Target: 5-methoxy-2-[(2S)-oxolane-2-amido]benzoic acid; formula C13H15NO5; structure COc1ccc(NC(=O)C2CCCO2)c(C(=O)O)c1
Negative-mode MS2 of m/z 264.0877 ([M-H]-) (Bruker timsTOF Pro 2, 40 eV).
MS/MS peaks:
strong (>30%): 134.0244 [C7H4NO2-]
medium (5-30%): 106.0305 [C6H4NO-] 107.0375 [C6H5NO-]
weak (<5%): 78.0359 [C5H4N-] 149.0474 159.0318 205.0745 [C11H11NO3-]
